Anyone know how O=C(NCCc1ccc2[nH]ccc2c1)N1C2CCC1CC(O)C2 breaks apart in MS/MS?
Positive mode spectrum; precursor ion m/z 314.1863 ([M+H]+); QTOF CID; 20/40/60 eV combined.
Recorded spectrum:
77.039 43 C6H5+
91.055 47 C7H7+
93.070 100 C7H9+
128.107 42 C7H14NO+
136.076 16 C8H10NO+
144.081 51 C10H10N+
154.087 63 C8H12NO2+
314.187 94 C18H24N3O2+
